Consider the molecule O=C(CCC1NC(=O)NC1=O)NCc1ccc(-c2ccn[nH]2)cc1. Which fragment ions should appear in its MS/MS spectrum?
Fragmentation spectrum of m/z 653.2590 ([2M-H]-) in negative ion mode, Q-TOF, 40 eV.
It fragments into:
(99.020,4) (198.068,3) (255.125,48) (282.137,5) (283.120,15) (326.125,100)
Ion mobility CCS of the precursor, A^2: 236.3
